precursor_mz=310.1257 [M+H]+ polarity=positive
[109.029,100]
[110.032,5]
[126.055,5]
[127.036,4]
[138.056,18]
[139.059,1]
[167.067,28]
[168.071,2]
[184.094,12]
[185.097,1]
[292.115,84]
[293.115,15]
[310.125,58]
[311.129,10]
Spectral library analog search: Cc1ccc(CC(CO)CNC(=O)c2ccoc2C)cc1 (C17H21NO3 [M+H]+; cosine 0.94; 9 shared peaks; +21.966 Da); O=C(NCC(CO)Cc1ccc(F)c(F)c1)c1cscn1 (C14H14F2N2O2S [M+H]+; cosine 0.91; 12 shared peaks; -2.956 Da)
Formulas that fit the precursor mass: C13H18F3NO4 (-1.2 ppm), C16H17F2NO3 (+2.5 ppm), C11H17F6NO2 (+6.7 ppm); 33 CHNOPSFCl formulas within 10 ppm
State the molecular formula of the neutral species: C16H17F2NO3
Top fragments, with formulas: 292.115 C16H16F2NO2+, 184.094 C10H12F2N+, 167.067 C10H9F2+, 126.055 C6H8NO2+, 109.029 C6H5O2+
Compound: N-{2-[(3,4-difluorophenyl)methyl]-3-hydroxypropyl}-3-methylfuran-2-carboxamide
Connectivity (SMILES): Cc1ccoc1C(=O)NCC(CO)Cc1ccc(F)c(F)c1
Which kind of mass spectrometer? Bruker timsTOF Pro 2
Collision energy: 20 eV
Collision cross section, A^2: 166.7
